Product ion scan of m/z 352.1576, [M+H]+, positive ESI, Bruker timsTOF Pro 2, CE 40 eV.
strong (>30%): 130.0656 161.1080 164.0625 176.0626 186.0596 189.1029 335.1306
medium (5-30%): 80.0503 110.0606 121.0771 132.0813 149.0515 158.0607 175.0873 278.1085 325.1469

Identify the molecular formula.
C19H18FN5O
IHD?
13
What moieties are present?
lactam, benzene ring, pyridine, pyrimidine, aryl fluoride
Resolved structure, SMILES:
CN1C(=O)CC(CNc2ncnc3ccc(F)cc23)C1c1ccncc1
